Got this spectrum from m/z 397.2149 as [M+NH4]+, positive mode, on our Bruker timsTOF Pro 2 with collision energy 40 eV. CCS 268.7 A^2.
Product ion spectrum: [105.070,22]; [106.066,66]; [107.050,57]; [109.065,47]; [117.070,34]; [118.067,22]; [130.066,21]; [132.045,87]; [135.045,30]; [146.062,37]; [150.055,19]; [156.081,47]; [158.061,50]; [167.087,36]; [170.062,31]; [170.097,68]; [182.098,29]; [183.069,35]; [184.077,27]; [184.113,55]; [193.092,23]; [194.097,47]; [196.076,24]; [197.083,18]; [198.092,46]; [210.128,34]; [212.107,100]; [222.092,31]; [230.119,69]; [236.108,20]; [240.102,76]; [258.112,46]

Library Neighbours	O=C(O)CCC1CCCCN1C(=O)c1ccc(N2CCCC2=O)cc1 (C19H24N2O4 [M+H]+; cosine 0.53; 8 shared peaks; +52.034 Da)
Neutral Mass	379.1784
Candidate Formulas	C11H28F2N5O5P (+3.9 ppm), C20H26FNO5 (+4.1 ppm), C23H25NO4 (+7.2 ppm); 63 CHNOPSFCl formulas within 10 ppm
Formula	C23H25NO4
Precursor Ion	C23H29N2O4+
Fragments	240.102 C15H14NO2+; 230.119 C14H16NO2+; 212.107 C14H14NO+; 170.097 C12H12N+; 132.045 C8H6NO+
Groups	carboxylic acid; amide; benzene ring
Smiles	O=C(Nc1cccc(COCCc2ccccc2)c1)C1CC2(C1)CC2C(=O)O
